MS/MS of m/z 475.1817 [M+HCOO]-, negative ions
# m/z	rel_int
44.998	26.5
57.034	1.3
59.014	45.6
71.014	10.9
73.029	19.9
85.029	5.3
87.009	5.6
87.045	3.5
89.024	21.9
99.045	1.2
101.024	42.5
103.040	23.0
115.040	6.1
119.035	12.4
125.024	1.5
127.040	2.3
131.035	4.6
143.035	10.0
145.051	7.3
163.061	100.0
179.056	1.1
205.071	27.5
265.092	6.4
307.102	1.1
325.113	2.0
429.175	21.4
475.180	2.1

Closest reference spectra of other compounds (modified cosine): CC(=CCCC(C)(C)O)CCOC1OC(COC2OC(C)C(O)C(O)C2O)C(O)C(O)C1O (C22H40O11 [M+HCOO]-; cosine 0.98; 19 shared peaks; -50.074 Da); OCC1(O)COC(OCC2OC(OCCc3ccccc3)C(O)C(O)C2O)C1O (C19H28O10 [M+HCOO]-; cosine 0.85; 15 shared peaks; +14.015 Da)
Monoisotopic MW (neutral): 430.1839
Suggest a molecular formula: C20H30O10
Diagnostic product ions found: 59.014 = acetate or sugar cross-ring ion
NP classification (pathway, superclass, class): Shikimates and Phenylpropanoids / Phenylethanoids (C6-C2) / Phenylethanoids
Any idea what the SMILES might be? CC1OC(OCC2OC(OCCc3ccccc3)C(O)C(O)C2O)C(O)C(O)C1O
Compound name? 2-Phenylethyl D-rutinoside
Occurrence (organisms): Atractylodes lancea, Atractylodes japonica
MS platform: Orbitrap ID-X
CE: NCE 20/30/60 merged
